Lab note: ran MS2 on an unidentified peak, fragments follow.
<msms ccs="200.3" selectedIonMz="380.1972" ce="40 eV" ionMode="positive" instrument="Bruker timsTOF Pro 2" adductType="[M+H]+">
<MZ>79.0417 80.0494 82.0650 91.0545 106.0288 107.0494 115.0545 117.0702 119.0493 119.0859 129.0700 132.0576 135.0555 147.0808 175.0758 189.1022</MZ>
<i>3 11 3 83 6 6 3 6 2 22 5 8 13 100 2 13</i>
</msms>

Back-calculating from [M+H]+, 380.1972 - 1.0073 yields a neutral mass of 379.1899 Da.
10 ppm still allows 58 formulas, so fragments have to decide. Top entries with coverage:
C22H25N3O3 +0.9 ppm, 100%
C15H25N9OS -0.9 ppm, 100%
C19H26FN3O4 -2.1 ppm, 100%
C17H26ClN7O +3.1 ppm, 100%
C16H26N7O2P +3.6 ppm, 100%
Coverage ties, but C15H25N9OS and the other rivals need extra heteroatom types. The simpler C22H25N3O3 is right (+0.9 ppm; RDBE 12).
Explained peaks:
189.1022 C11H13N2O+, loss of C11H13NO2
147.0808 C10H11O+, loss of C12H15N3O2
135.0555 C7H7N2O+, loss of C15H19NO2
119.0859 C9H11+, loss of C13H15N3O3
117.0702 C9H9+, loss of C13H17N3O3
91.0545 C7H7+, loss of C15H19N3O3
80.0494 C5H6N+, loss of C17H20N2O3
Which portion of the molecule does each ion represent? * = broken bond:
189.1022 *C1CCN(C(=O)c2ccncc2)CC1
147.0808 *C1(c2ccccc2OC)CC1
119.0859 *c1ccccc1C1(*)CC1
117.0702 *c1ccccc1C1(*)CC1
What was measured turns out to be COc1ccccc1C1(C(=O)NC2CCN(C(=O)c3ccncc3)CC2)CC1, i.e. C22H25N3O3.
